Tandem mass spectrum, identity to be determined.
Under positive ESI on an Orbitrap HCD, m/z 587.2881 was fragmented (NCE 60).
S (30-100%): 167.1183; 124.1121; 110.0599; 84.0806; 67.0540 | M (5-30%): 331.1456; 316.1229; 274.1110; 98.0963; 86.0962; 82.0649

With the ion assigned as [M+H]+, the free molecule has mass 587.2881 - 1.0073 = 586.2808.
Accurate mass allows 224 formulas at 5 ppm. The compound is C33H38N4O6 (+2.9 ppm, 17 rings plus double bonds).
Taking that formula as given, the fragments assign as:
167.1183 C9H15N2O+, loss of C24H24N2O5
124.1121 C8H14N+, loss of C25H25N3O6
110.0599 C6H8NO+, loss of C27H31N3O5
98.0963 C6H12N+, loss of C27H27N3O6
86.0962 C5H12N+, loss of C28H27N3O6
84.0806 C5H10N+, loss of C28H29N3O6; tetrahydropyridinium (piperidine type)
67.0540 C5H7+, loss of C28H32N4O6
Parts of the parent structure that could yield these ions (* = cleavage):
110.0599 *C(=O)N1CCC(*)CC1
98.0963 *C(*)N1CCCCC1
86.0962 *N1CCCCC1
84.0806 *N1CCCCC1
Final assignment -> irinotecan, C33H38N4O6, CCc1c2c(nc3ccc(OC(=O)N4CCC(N5CCCCC5)CC4)cc13)-c1cc3c(c(=O)n1C2)COC(=O)C3(O)CC
Which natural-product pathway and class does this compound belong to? Alkaloids / Tryptophan alkaloids / Pyrroloquinoline alkaloids
Known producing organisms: Taiwanofungus camphoratus, Glycyrrhiza glabra
